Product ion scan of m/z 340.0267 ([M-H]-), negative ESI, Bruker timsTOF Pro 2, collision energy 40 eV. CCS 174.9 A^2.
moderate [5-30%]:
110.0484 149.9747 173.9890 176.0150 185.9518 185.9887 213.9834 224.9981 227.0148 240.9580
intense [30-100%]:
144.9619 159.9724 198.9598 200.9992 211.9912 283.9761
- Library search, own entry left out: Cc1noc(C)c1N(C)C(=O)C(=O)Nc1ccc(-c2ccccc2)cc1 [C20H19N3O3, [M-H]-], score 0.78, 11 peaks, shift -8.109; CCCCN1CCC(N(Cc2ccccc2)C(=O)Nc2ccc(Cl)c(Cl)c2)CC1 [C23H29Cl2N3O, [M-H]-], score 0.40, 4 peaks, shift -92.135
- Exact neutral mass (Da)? 341.0334
- Formula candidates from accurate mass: C14H13Cl2N3O3 (+1.7 ppm), C9H12FN3O8S (+3.1 ppm), C15H5F2N5O3 (-6.1 ppm); 113 CHNOPSFCl formulas within 10 ppm
- Give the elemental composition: C14H13Cl2N3O3
- Formula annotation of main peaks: 200.9992 C8H7Cl2N2-; 198.9598 C8H3Cl2NO-; 185.9518 C7H2Cl2NO-; 159.9724 C6H4Cl2N-; 144.9619 C6H3Cl2-
- Seeing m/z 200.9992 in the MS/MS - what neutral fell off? C6H5NO3
- Resolved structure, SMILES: Cc1onc(C)c1N(C)C(=O)C(=O)Nc1ccc(Cl)c(Cl)c1
